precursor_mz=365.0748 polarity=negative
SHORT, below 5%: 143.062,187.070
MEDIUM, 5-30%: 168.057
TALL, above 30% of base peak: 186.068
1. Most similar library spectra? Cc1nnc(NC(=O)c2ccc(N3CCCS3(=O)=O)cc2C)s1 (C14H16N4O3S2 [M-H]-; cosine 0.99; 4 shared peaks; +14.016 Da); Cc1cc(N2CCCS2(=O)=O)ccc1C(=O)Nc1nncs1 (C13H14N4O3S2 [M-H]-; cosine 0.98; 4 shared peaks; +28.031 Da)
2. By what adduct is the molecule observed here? [M-H]-
3. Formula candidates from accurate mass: C15H18N4O3S2 (+0.1 ppm), C13H23ClF3O2PS (+6.5 ppm), C14H21Cl2FN4S (-7.4 ppm); 154 CHNOPSFCl formulas within 10 ppm
4. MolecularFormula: C15H18N4O3S2
5. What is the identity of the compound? 4-(1,1-dioxo-1lambda6,2-thiazolidin-2-yl)-N-(5-ethyl-1,3,4-thiadiazol-2-yl)-2-methylbenzamide
6. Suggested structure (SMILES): CCc1nnc(NC(=O)c2ccc(N3CCCS3(=O)=O)cc2C)s1
7. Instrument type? Bruker timsTOF Pro 2
8. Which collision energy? 60 eV
9. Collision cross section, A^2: 195.1
